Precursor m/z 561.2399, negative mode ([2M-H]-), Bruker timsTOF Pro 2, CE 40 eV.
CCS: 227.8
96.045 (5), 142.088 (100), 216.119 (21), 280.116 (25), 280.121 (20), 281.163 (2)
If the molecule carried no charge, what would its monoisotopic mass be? 281.1239
Based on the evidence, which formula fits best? C12H18F3NO3
Precursor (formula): C24H35F6N2O6-
Compound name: 2-[1-(4,4,4-trifluoro-3-methylbutanoyl)piperidin-2-yl]acetic acid
2D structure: CC(CC(=O)N1CCCCC1CC(=O)O)C(F)(F)F
